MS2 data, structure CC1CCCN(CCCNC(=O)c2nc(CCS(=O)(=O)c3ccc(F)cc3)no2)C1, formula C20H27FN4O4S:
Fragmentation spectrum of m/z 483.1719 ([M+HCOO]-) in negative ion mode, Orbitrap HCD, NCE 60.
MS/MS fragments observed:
41.998 : 999, 44.998 : 202, 95.030 : 145, 158.991 : 225, 207.022 : 27
